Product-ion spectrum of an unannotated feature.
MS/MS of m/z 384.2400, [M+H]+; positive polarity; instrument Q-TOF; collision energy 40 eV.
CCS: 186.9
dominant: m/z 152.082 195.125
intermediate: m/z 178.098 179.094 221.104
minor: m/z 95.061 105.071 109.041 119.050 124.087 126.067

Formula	C21H29N5O2
Smiles	COc1ccnc(N2CCN(C(=O)NCC(C)(C)c3ccccc3C)CC2)n1
Name	4-(4-methoxypyrimidin-2-yl)-N-[2-methyl-2-(2-methylphenyl)propyl]piperazine-1-carboxamide
